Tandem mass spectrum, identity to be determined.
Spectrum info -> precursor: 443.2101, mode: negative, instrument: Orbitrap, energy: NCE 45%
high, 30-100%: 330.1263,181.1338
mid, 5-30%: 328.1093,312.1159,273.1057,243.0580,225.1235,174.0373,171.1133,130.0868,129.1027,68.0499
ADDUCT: [M-H]-
FORMULA: C23H32N4O3S
NAME: E3 ligase Ligand 1A
SMILES: C(=O)(NC(C)c1ccc(-c2scnc2C)cc1)C1CC(O)CN1C(=O)C(N)C(C)(C)C
